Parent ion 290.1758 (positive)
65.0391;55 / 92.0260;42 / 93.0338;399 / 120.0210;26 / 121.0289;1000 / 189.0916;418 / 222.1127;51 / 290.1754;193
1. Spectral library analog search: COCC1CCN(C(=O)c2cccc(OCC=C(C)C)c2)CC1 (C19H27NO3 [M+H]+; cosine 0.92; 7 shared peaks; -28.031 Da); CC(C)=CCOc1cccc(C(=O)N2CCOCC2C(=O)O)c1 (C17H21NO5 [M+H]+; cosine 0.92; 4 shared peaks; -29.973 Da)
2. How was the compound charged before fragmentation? [M+H]+
3. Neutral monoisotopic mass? 289.1678
4. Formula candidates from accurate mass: C17H23NO3 (+2.5 ppm), C7H21F2N7O3 (+3.9 ppm), C15H20FN5 (-6.1 ppm), C12H23F4NO2 (+7.0 ppm); 11 CHNOPSFCl formulas within 10 ppm
5. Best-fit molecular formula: C17H23NO3
6. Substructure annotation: amide, benzene ring, prenyl
7. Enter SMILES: CC(C)=CCOc1cccc(C(=O)NCC2CCOC2)c1
8. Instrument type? Bruker timsTOF Pro 2
9. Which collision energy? 20/40/60 eV combined
10. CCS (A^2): 177.3
